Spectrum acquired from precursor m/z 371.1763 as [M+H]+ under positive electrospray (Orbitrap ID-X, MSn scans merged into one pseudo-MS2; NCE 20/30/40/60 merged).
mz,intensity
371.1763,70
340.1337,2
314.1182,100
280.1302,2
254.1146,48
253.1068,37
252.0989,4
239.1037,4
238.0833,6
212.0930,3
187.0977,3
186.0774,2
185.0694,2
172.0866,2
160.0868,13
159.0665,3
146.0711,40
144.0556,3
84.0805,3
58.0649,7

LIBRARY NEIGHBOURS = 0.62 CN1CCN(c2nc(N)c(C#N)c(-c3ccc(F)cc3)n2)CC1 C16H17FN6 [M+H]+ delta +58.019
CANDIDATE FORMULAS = C19H25F3N2S (-0.1 ppm), C17H22N8S (+0.6 ppm), C15H31ClN2O4S (-0.8 ppm), C22H27O3P (-2.0 ppm), C16H23F5N2O2 (+2.8 ppm); 36 CHNOPSFCl formulas within 5 ppm
FORMULA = C17H22N8S
PRECURSOR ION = C17H23N8S+
FRAGMENTS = 314.1182 C14H16N7S+, 254.1146 C12H12N7+, 253.1068 C12H11N7+, 252.0989 C12H10N7+, 238.0833 C11H8N7+, 160.0868 C9H10N3+, 146.0711 C8H8N3+, 58.0649 C3H8N+
SMILES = CCSc1nc2ncc(-c3ccnc(N4CCN(C)CC4)n3)c(C)n2n1
